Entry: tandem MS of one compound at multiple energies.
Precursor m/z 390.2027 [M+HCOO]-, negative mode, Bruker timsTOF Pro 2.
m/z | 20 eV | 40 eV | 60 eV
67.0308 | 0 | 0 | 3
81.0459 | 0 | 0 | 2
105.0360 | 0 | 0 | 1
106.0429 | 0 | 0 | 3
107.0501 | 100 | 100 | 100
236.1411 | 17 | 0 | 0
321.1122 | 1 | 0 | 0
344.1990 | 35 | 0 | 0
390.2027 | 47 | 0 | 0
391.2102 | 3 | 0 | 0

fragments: 344.1990 C19H26N3O3-, 236.1411 C12H18N3O2-, 107.0501 C7H7O-
formula: C19H27N3O3
smiles: Cc1ccc(OCC(C)NC(=O)NC(C)Cc2c(C)noc2C)cc1
